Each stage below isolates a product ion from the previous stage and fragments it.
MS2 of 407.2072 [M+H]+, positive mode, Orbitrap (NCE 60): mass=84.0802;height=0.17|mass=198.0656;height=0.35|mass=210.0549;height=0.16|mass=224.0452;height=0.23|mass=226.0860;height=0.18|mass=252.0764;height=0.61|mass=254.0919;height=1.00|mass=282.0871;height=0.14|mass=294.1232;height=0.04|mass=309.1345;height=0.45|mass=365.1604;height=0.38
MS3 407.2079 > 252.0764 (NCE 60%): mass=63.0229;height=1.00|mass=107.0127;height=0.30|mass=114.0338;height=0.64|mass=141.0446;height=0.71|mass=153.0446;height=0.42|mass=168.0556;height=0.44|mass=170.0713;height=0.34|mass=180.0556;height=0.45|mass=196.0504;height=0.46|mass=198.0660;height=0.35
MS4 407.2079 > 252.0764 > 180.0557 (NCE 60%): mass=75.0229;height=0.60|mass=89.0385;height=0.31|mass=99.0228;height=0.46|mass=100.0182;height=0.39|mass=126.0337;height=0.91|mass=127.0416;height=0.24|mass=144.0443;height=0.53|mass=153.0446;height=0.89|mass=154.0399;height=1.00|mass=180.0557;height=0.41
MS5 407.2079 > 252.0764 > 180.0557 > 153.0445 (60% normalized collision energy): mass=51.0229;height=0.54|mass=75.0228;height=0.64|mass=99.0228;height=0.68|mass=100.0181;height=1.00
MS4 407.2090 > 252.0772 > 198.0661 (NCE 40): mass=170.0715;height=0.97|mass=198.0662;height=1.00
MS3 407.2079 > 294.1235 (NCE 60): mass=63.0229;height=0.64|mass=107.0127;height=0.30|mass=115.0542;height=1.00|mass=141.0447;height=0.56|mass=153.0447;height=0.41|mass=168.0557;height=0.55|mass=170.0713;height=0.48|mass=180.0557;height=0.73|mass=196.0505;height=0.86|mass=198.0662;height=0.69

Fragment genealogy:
C23H27N4O3+ -(C9H17NO)-> C14H10N3O2+ -(C3H2O)-> C11H8N3O+
C23H27N4O3+ -(C6H11NO)-> C17H16N3O2+
Suggest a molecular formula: C23H26N4O3. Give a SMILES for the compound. CC1CCN(C(=O)c2cc(-c3ccc4c(c3)OCCO4)nc3c2cnn3C(C)C)C1.
